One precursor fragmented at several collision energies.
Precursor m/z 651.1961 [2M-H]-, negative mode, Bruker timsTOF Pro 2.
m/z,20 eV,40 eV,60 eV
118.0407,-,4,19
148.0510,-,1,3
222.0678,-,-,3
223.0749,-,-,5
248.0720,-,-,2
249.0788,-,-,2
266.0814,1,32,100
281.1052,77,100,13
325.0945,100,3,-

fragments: 325.0945 C16H13N4O4-, 281.1052 C15H13N4O2-, 118.0407 C6H4N3-
formula: C16H14N4O4
smiles: COc1ccc(C(NC(=O)c2ccc3nncn3c2)C(=O)O)cc1
